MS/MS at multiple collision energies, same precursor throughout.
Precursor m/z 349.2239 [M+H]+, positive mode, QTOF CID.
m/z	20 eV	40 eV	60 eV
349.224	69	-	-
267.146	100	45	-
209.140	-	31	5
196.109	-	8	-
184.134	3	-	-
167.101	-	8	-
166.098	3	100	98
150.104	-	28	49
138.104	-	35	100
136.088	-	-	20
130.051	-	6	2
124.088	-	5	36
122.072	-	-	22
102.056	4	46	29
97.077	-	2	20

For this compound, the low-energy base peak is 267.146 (C12H19N4O3+) and the high-energy base peak is 138.104 (C7H12N3+).
Question: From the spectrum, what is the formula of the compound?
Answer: C18H28N4O3
Question: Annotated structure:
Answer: CN(C)c1nccc(C2CN(C(=O)COC3CCCCC3)CCO2)n1
